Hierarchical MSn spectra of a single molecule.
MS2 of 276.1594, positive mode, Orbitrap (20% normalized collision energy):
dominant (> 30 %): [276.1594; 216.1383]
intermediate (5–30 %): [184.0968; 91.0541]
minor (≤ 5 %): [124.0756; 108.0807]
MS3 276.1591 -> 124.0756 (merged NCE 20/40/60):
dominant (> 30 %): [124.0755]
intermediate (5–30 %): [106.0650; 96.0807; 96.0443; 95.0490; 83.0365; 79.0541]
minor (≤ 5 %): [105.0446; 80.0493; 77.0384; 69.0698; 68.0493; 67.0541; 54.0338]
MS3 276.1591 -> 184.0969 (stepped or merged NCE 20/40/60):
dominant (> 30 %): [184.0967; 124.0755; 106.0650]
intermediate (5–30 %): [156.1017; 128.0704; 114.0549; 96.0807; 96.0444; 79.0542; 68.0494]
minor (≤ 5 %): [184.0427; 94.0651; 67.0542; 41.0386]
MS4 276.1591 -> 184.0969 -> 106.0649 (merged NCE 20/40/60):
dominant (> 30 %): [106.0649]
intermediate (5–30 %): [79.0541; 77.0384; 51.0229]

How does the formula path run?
C16H22NO3+ -(C9H12O2)-> C7H10NO+
C16H22NO3+ -(C7H8)-> C9H14NO3+ -(C2H6O3)-> C7H8N+
{"adduct": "[M+H]+", "formula": "C16H21NO3", "smiles": "COC(=O)C12CCCN1CC(OCc1ccccc1)C2"}
